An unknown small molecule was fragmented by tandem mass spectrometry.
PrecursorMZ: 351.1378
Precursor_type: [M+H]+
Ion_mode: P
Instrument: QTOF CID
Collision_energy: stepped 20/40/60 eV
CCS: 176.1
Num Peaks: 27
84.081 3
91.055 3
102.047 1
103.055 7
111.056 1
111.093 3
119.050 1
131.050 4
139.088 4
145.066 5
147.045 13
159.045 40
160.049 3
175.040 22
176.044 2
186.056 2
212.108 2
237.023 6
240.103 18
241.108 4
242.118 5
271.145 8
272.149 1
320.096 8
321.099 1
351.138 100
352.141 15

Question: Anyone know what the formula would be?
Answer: C17H22N2O4S
Question: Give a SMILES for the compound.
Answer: CNC1CCCN(C(=O)c2oc3ccccc3c2CS(C)(=O)=O)C1
